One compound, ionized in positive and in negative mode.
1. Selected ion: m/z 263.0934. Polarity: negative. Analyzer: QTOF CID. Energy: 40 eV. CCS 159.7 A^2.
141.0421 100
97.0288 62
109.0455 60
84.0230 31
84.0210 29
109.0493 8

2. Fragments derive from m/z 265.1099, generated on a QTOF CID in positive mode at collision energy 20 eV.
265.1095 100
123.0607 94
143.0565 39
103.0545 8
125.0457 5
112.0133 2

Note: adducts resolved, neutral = 264.1007 from 263.0934 as [M-H]-; 264.1026 from 265.1099 as [M+H]+.
{"formula": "C12H13FN4O2", "fragments": "from the [M+H]+ precursor, 143.0565 C4H7N4O2+, 125.0457 C4H5N4O+, 123.0607 C8H8F+, 103.0545 C8H7+", "smiles": "CN(CCc1ccccc1F)C(=O)c1nc(=O)[nH][nH]1", "name": "N-[2-(2-fluorophenyl)ethyl]-N-methyl-5-oxo-2,5-dihydro-1H-1,2,4-triazole-3-carboxamide"}
